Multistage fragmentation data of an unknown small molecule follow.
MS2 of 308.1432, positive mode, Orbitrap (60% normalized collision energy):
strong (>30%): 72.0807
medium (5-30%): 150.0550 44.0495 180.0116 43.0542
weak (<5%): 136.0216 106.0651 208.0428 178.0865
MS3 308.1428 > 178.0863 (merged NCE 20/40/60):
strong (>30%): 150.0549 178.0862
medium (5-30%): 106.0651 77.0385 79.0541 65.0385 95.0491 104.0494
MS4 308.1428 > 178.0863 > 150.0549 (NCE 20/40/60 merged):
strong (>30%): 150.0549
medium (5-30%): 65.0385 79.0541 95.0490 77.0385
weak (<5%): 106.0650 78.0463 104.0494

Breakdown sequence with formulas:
C15H22N3O2S+ -(C5H10N2S)-> C10H12NO2+ -(C2H4)-> C8H8NO2+
Fragmented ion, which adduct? [M+H]+. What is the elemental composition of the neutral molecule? C15H21N3O2S. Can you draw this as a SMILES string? CCCN1CNC(=S)N(c2ccc(C(=O)OCC)cc2)C1.
